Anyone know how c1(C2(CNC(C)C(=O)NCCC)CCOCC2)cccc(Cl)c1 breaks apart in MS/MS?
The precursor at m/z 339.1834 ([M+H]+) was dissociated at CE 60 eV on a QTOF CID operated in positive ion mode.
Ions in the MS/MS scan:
m/z	89.039	103.054	115.055	116.062	125.016	127.055	128.063	129.070	141.070	142.077	144.093	151.031	156.093	163.031	165.041
RA	9	5	10	6	100	13	26	26	11	7	7	5	4	6	6
CCS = 186.8
